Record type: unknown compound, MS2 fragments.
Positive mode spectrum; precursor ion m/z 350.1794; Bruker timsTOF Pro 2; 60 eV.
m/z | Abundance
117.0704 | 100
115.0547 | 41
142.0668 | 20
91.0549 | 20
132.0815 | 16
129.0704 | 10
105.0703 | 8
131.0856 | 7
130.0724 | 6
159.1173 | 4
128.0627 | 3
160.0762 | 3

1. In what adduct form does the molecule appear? [M+H]+
2. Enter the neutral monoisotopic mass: 349.1712
3. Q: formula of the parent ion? C19H28NO3S+
4. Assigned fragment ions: 142.0668 C10H8N+, 132.0815 C9H10N+, 117.0704 C9H9+, 115.0547 C9H7+, 91.0549 C7H7+
5. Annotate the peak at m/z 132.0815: C9H10N+
6. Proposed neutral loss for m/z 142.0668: C9H20O3S
7. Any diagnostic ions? 91.0549 = benzyl/tropylium
8. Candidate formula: C19H27NO3S
9. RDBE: 7
10. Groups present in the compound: amide, benzene ring
11. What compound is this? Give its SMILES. CCCC1c2ccccc2CCN1C(=O)CC1(CS(C)(=O)=O)CC1
